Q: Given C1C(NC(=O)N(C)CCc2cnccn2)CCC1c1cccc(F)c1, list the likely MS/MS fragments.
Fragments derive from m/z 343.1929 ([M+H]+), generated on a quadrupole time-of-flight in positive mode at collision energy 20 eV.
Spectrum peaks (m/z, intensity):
Abundant: m/z 138.1029 [C7H12N3+]	95.0604 [C5H7N2+]
Less abundant: m/z 343.1929 [C19H24FN4O+]	164.0822 [C8H10N3O+]
Low abundance: m/z 107.0604 [C6H7N2+]
